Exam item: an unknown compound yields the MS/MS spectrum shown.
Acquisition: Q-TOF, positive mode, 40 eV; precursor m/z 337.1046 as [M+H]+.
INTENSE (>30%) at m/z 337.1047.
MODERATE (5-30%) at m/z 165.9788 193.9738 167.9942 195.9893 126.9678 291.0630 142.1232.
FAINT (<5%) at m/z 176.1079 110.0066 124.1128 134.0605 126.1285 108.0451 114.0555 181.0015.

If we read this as [M+H]+, the neutral should be 337.1046 - 1.0073 = 336.0973 Da.
90 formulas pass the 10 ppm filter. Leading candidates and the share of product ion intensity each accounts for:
C12H17FN2O8 +1.3 ppm, 96%
C10H19F3N2O5S +1.9 ppm, 81%
C16H20N2O2S2 +2.1 ppm, 100%
C12H16F3N4O2P +3.1 ppm, 91%
Note: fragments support C16H20N2O2S2 best. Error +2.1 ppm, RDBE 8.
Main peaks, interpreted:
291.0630 C14H15N2OS2+, loss of C2H6O
195.9893 C8H6NOS2+, loss of C8H15NO
193.9738 C8H4NOS2+, loss of C8H17NO
167.9942 C7H6NS2+, loss of C9H15NO2
165.9788 C7H4NS2+, loss of C9H17NO2
Each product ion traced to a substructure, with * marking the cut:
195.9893 *C(=O)c1cnc(-c2ccsc2)s1
193.9738 *C(=O)c1cnc(-c2ccsc2)s1
167.9942 *c1cnc(-c2ccsc2)s1
165.9788 *c1cnc(-c2ccsc2)s1
On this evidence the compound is {4-ethyl-1-[2-(thiophen-3-yl)-1,3-thiazole-5-carbonyl]piperidin-4-yl}methanol (C16H20N2O2S2), SMILES CCC1(CO)CCN(C(=O)c2cnc(-c3ccsc3)s2)CC1.
